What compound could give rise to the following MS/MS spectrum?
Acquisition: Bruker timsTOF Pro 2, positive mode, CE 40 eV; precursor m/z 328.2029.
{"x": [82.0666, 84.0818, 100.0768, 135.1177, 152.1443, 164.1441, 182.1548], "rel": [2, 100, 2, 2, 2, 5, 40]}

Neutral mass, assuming [M+H]+: 328.2029 - 1.0073 = 327.1956 Da.
We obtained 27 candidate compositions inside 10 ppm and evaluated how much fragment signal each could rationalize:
C16H26FN3O3 -0.6 ppm, 98%
C17H30NO3P -2.2 ppm, 98%
C18H30ClNO2 -2.7 ppm, 98%
C19H25N3O2 +2.9 ppm, 98%
C16H29N3O2S -7.4 ppm, 98%
Parsimony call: C19H25N3O2 (+2.9 ppm, RDBE 9) beats C16H26FN3O3, which covers the fragments equally but needs more heteroatom kinds.
Product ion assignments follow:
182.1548 C11H20NO+, loss of C8H6N2O
164.1441 C11H18N+, loss of C8H8N2O2
84.0818 C5H10N+, loss of C14H16N2O2
Cleavage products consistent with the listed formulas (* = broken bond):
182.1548 *CN1CCCC1C1CCCCC1O
164.1441 *CN1CCCC1C1CCCCC1*
84.0818 *CN1CCCC1*
With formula C19H25N3O2, the structure that explains the spectrum is OC1CCCCC1C1CCCN1Cc1nnc(-c2ccccc2)o1.
